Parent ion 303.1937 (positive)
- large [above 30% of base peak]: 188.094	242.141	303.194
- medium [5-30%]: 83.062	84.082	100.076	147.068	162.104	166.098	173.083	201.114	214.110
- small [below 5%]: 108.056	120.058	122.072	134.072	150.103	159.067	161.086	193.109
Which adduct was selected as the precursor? [M+H]+
Which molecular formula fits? C15H22N6O
Best-matching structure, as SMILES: n1c(N2CCC(NCCO)CC2)cncc1-n1ccnc1C
What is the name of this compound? 2-({1-[6-(2-methyl-1H-imidazol-1-yl)pyrazin-2-yl]piperidin-4-yl}amino)ethan-1-ol
Instrument: Bruker timsTOF Pro 2
Collision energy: 40 eV
CCS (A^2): 180.9
